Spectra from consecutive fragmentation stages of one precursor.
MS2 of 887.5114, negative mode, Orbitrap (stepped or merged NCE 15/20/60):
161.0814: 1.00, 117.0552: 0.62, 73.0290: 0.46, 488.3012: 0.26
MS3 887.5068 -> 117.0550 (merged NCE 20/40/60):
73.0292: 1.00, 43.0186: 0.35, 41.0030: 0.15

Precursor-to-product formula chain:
C44H75N2O16- -(C39H66N2O13)-> C5H9O3-
Q: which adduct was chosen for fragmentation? [M+HCOO]-. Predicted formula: C43H74N2O14. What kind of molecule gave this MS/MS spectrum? Organooxygen compounds / Carbohydrates and carbohydrate conjugates. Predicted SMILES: COC1C(O)CC(=O)OC(C)CC=CC=CC(OC2CCC(N(C)C)C(C)O2)C(C)CC(CC=O)C1OC1OC(C)C(OC2CC(C)(O)C(O)C(C)O2)C(N(C)C)C1O. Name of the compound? Spiramycin. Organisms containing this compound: Streptomyces ambofaciens, Streptomyces albofaciens.
